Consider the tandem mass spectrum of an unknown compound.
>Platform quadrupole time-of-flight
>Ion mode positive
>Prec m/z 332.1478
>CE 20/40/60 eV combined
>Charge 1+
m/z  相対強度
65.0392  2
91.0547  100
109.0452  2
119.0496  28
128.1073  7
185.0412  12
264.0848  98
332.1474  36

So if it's [M+H]+, the molecule itself is 332.1478 - 1.0073 = 331.1405 Da.
47 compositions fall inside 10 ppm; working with C16H20F3NO3 (+3.0 ppm; RDBE 6).
Breaking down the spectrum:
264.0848 C11H13F3NO3+, loss of C5H8
185.0412 C9H7F2O2+, loss of C7H14FNO
128.1073 C7H14NO+, loss of C9H7F3O2
119.0496 C8H7O+, loss of C8H14F3NO2
91.0547 C7H7+, loss of C9H14F3NO3; benzyl/tropylium
The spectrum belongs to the C16H20F3NO3 compound OCC(NC1COC2(CCC2)C1)c1ccccc1OC(F)(F)F.
